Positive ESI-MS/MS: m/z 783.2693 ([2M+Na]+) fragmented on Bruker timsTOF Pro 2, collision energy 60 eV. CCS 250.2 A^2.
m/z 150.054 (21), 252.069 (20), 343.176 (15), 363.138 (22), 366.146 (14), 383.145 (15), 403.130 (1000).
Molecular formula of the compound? C18H24N2O5S. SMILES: O=C(O)C1CCCN(S(=O)(=O)C2CCCN(C(=O)c3ccccc3)C2)C1.
